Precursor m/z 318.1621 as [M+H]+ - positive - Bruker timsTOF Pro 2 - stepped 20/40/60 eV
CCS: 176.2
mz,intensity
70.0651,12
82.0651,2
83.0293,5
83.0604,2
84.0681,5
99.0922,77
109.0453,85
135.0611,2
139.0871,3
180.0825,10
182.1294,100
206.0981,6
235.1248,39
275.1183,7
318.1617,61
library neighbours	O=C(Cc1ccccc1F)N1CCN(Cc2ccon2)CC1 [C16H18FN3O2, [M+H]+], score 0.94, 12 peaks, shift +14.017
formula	C17H20FN3O2
precursor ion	C17H21FN3O2+
fragments	235.1248 C13H16FN2O+; 109.0453 C7H6F+; 99.0922 C5H11N2+
diagnostic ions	109.0453 = fluorobenzyl
rdbe	9
smiles	Cc1cc(CN2CCN(C(=O)Cc3ccc(F)cc3)CC2)no1
